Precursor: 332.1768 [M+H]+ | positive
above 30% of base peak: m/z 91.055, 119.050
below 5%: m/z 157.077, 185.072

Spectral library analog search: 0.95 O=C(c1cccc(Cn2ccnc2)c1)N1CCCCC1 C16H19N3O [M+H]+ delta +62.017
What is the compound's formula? C21H21N3O
Molecular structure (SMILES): O=C(c1cccc(Cn2ccnc2)c1)N1CCC(c2ccccc2)C1
MS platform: Bruker timsTOF Pro 2
CE: 40 eV
CCS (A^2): 189.1
